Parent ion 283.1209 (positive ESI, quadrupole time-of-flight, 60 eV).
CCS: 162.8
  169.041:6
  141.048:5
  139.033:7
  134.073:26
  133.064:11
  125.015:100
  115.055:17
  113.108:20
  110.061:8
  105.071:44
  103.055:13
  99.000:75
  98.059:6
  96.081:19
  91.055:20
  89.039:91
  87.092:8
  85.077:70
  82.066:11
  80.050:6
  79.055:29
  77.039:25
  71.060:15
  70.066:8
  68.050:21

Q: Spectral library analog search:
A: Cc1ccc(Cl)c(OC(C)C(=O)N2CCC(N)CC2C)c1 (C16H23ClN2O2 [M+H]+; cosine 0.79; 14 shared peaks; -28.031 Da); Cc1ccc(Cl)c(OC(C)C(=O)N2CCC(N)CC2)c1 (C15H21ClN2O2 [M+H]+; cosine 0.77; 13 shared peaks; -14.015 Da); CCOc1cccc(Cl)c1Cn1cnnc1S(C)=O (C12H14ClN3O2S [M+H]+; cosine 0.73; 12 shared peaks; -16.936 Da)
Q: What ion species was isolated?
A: [M+H]+
Q: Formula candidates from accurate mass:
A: C14H19ClN2O2 (+0.4 ppm), C12H23FO2S2 (+4.5 ppm), C15H22OS2 (+8.6 ppm), C9H19FN4O3S (-9.1 ppm), C7H13F3N8O (-10.0 ppm); 27 CHNOPSFCl formulas within 10 ppm
Q: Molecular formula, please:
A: C14H19ClN2O2
Q: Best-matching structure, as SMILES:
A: Cc1ccc(Cl)c(OC(C)C(=O)N2CCC(N)C2)c1
